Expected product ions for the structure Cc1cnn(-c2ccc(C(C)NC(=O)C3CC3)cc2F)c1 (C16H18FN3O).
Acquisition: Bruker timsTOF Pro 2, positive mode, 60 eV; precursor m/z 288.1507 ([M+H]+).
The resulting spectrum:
101.039 100 C8H5+
161.064 79 C10H8FN+
148.056 77 C9H7FN+
115.055 49
121.046 40 C8H6F+
133.045 39
203.099 37 C12H12FN2+
122.053 37 C8H7F+
Collision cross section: 174.8
